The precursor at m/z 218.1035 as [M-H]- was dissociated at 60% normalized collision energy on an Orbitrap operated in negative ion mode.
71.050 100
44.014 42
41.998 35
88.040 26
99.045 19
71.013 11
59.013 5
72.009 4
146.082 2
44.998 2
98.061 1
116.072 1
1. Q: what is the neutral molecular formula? C9H17NO5
2. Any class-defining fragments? 59.013 = acetate or sugar cross-ring ion; 41.998 = cyanate
3. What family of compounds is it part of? Organooxygen compounds / Alcohols and polyols
4. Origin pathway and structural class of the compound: Amino acids and Peptides > Small peptides > Dipeptides
5. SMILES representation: CC(C)(CO)C(O)C(=O)NCCC(=O)O
6. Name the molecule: pantothenic acid
7. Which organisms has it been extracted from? Caenorhabditis elegans
